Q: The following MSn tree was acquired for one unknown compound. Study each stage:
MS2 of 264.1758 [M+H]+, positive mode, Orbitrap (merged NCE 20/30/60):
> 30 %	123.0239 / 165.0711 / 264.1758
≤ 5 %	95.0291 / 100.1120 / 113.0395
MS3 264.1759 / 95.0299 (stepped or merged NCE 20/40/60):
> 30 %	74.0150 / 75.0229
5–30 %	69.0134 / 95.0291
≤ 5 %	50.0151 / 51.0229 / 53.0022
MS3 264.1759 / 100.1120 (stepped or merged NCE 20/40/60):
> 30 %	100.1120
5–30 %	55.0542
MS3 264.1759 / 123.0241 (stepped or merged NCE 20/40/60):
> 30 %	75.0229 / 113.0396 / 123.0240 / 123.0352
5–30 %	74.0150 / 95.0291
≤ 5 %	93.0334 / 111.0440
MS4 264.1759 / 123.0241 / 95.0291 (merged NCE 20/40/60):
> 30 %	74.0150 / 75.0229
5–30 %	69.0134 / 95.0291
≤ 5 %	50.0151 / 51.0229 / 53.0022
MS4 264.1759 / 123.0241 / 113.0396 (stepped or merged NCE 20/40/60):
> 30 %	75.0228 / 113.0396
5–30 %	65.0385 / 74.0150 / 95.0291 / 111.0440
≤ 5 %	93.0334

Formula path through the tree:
C16H23FNO+, minus C10H19NO gives C6H4F+
C16H23FNO+, minus C10H9FO gives C6H14N+
C16H23FNO+, minus C9H19N gives C7H4FO+, minus CO gives C6H4F+
{"formula": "C16H22FNO", "name": "Melperone", "smiles": "CC1CCN(CCCC(=O)c2ccc(F)cc2)CC1"}
